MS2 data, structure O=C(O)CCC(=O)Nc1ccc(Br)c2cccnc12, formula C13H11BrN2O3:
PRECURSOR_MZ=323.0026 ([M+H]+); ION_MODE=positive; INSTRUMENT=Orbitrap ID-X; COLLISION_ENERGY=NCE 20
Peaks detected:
101.0231 176
144.0680 38
222.9864 999
244.9725 23
276.9973 74
304.9919 940
323.0022 393
